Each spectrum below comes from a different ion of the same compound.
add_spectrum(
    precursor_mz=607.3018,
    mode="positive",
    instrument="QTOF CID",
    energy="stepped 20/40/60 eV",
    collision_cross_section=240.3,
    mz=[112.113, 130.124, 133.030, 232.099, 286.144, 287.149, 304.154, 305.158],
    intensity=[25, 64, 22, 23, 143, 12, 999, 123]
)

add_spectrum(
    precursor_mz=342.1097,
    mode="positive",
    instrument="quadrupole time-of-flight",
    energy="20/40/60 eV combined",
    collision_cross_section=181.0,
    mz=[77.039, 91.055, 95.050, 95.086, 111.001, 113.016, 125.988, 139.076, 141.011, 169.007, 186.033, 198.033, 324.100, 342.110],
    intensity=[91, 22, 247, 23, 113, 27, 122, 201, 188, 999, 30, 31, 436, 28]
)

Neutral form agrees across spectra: 303.1473 from 607.3018 as [2M+H]+, 303.1465 from 342.1097 as [M+K]+.
{"formula": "C17H21NO4", "fragments": "from the [2M+H]+ precursor, 130.124 C7H16NO+", "smiles": "CC1(C)CN(C(=O)CC2OC(=O)c3ccccc32)CCCO1"}
